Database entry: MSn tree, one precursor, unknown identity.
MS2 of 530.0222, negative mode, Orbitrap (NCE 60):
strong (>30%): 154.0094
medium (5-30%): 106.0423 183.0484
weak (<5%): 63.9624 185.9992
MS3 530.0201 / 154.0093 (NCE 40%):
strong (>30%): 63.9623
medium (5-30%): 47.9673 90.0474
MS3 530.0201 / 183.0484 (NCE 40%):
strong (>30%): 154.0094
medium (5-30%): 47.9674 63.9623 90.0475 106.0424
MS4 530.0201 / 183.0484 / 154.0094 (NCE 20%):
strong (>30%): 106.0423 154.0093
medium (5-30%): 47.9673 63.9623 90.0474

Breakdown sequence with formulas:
C23H17Cl2F3NO4S-, minus C14H6Cl2F3NO2 gives C9H11O2S-, minus C2H5 gives C7H6O2S-
Adduct: [M-H]-
Formula: C23H18Cl2F3NO4S
Smiles: CCS(=O)(=O)c1ccc(CC(=O)Nc2cc(Cl)c(-c3ccccc3OC(F)(F)F)c(Cl)c2)cc1
